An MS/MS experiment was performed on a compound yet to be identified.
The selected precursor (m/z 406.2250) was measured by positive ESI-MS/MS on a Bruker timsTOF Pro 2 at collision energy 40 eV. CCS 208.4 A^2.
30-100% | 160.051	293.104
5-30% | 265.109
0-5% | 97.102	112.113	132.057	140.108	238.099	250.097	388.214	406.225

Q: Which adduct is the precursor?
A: [M+H]+
Q: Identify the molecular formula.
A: C23H27N5O2
Q: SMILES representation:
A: Cc1ccc(C(=O)N2CC(C)CC(C)C2)cc1NC(=O)c1cnc2c(cnn2C)c1
